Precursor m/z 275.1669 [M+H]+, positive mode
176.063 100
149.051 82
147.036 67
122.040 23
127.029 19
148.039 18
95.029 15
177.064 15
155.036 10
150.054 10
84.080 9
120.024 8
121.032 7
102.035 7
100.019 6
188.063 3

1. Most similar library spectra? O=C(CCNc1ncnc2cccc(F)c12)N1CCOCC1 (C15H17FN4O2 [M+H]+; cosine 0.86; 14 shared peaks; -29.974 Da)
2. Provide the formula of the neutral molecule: C15H19FN4
3. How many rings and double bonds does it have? 8
4. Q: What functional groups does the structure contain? tertiary amine; benzene ring; piperidine; pyrimidine; aryl fluoride
5. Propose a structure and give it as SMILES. CN(C)C1CCN(c2ncnc3cccc(F)c23)CC1
6. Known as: 1-(5-fluoroquinazolin-4-yl)-N,N-dimethylpiperidin-4-amine
7. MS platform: Bruker timsTOF Pro 2
8. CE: 60 eV
9. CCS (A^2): 160.8
